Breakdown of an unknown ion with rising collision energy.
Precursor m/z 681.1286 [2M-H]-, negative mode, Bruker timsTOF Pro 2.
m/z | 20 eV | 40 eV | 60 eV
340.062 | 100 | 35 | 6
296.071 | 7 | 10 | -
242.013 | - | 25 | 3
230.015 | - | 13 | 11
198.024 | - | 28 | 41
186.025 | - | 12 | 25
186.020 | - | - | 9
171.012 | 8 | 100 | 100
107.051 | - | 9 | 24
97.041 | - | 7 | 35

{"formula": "C13H15N3O6S", "smiles": "COc1cc(S(=O)(=O)NCCc2nc(C)no2)ccc1C(=O)O"}
